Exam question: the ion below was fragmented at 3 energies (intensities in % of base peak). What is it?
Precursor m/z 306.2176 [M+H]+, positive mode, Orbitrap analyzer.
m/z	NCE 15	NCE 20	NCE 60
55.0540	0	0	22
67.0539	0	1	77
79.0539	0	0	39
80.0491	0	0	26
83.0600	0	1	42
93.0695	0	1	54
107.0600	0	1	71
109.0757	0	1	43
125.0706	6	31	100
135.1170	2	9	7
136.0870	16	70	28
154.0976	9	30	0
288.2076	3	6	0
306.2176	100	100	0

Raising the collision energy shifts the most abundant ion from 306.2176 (C17H28N3O2+) to 125.0706 (C6H9N2O+).
Question: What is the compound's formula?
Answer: C17H27N3O2
Question: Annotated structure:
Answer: Cn1nccc1C1(O)CN(C(=O)CCCC2CCCCC2)C1
